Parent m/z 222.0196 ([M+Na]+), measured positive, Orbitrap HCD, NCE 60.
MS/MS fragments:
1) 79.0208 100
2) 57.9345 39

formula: C8H9NO3S
precursor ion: C8H9NNaO3S+
smiles: C1CCOC1c1nc(C(=O)O)cs1
